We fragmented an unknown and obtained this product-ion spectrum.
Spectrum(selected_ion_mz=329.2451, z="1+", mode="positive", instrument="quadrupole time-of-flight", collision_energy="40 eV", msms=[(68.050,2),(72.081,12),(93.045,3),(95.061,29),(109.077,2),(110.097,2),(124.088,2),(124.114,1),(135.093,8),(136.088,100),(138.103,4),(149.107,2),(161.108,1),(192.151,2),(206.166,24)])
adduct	[M+H]+
neutral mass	328.2375
precursor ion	C18H29N6+
fragments	206.166 C12H20N3+; 136.088 C7H10N3+; 135.093 C8H11N2+; 95.061 C5H7N2+; 72.081 C4H10N+
formula	C18H28N6
rdbe	8
groups	tertiary amine, aniline nitrogen, piperidine, pyrazole, pyrimidine
smiles	CCN1CCCC(CN(C)c2cc(C)ncn2)C1c1cnn(C)c1
name	N-{[(2R,3S)-1-ethyl-2-(1-methyl-1H-pyrazol-4-yl)piperidin-3-yl]methyl}-N,6-dimethylpyrimidin-4-amine
